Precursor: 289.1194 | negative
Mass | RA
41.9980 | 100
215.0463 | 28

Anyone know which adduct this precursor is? [M-H]-
Molecule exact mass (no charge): 290.1267
Based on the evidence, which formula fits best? C15H18N2O4
Ion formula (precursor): C15H17N2O4-
Determine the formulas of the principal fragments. 215.0463 C11H7N2O3-, 41.9980 CNO-
Single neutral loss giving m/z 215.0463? C4H10O
What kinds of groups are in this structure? carboxylic acid, nitrile, carbamate, benzene ring
Output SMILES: CC(C)(C)OC(=O)NC(CC(=O)O)c1ccc(C#N)cc1
MS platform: Orbitrap ID-X
Collision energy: NCE 20
